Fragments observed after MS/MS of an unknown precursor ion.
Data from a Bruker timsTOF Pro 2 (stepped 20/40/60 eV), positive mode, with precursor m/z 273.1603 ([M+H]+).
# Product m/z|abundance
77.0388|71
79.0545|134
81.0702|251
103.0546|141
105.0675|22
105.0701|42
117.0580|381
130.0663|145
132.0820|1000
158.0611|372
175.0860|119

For [M+H]+ the neutral molecule weighs 273.1603 - 1.0073 = 272.1530.
Mass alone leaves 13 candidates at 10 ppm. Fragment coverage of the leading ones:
C9H20N8S -0.5 ppm, 75%
C7H22FN6O2P +1.6 ppm, 64%
C16H20N2O2 +2.0 ppm, 100%
C11H21ClN6 +5.1 ppm, 32%
C9H17FN8O +7.7 ppm, 94%
The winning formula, C16H20N2O2, shows a +2.0 ppm deviation and RDBE 8.
Annotated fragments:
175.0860 C10H11N2O+, loss of C6H10O
158.0611 C10H8NO+, loss of C6H13NO
132.0820 C9H10N+, loss of C7H11NO2
130.0663 C9H8N+, loss of C7H13NO2
117.0580 C8H7N+, loss of C8H14NO2
81.0702 C6H9+, loss of C10H12N2O2
79.0545 C6H7+, loss of C10H14N2O2
77.0388 C6H5+, loss of C10H16N2O2; phenyl
Substructures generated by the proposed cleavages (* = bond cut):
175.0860 *NC(=O)c1cc2cc(C)ccc2[nH]1
158.0611 *C(=O)c1cc2cc(C)ccc2[nH]1
132.0820 *c1cc2cc(C)ccc2[nH]1
130.0663 *c1cc2cc(C)ccc2[nH]1
Match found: C16H20N2O2 / Cc1ccc2[nH]c(C(=O)NC3CCC(O)CC3)cc2c1
